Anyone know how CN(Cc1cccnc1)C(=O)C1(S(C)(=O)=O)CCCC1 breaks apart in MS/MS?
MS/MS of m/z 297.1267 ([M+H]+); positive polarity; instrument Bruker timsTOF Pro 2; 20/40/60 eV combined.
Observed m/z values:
80.051 (12, C5H6N+), 92.050 (39, C6H6N+), 93.058 (29, C6H7N+), 94.065 (16, C6H8N+), 95.050 (5, C6H7O+), 104.050 (4, C7H6N+), 108.081 (2, C7H10N+), 121.077 (100, C7H9N2+), 146.097 (10), 217.134 (31, C13H17N2O+), 297.128 (86, C14H21N2O3S+)
